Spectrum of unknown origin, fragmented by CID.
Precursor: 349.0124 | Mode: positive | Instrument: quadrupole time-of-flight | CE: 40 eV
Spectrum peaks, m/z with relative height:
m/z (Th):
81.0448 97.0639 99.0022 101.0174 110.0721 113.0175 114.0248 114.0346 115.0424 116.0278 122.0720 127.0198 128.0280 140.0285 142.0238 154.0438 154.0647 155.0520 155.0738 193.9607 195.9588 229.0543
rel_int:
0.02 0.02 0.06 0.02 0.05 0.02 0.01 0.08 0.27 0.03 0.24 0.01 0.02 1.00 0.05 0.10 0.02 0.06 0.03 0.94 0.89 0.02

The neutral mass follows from [M+H]+ as 349.0124 - 1.0073 = 348.0051 Da.
The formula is C14H13BrN4S (+2.0 ppm, RDBE 10).
Given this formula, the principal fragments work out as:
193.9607 C8H5BrN+, loss of C6H9N3S
155.0520 C6H9N3S+, loss of C8H5BrN
154.0438 C6H8N3S+, loss of C8H6BrN
140.0285 C5H6N3S+, loss of C9H8BrN
122.0720 C6H8N3+, loss of C8H6BrNS
115.0424 C8H5N+, loss of C6H9BrN3S
114.0346 C8H4N+, loss of C6H10BrN3S
110.0721 C5H8N3+, loss of C9H6BrNS
99.0022 C3H3N2S+, loss of C11H11BrN2
Fragment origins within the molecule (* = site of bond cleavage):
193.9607 *Cc1ccc(C#N)cc1Br
155.0520 *Sc1nnc(C)n1CC=C
154.0438 *Sc1nnc(C)n1CC=C
122.0720 *c1nnc(C)n1CC=C
Confirmed: C=CCn1c(C)nnc1SCc1ccc(C#N)cc1Br (C14H13BrN4S).
